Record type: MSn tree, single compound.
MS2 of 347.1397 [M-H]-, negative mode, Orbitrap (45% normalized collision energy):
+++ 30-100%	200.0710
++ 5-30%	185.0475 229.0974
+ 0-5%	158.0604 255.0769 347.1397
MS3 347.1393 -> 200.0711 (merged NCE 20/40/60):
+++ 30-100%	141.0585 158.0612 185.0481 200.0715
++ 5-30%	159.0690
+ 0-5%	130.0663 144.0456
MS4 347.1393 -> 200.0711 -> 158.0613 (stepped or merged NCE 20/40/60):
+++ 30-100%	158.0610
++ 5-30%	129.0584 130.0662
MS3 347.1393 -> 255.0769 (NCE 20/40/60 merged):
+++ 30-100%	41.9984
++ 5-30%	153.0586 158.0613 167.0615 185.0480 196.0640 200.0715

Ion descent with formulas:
C21H19N2O3- -(C9H9NO)-> C12H10NO2- -(C2H2O)-> C10H8NO-
C21H19N2O3- -(C7H8)-> C14H11N2O3-
FORMULA: C21H20N2O3
SMILES: c12ccc(C(=O)OC)cc1c1c([nH]2)CN(C(=O)Cc2ccccc2)CC1
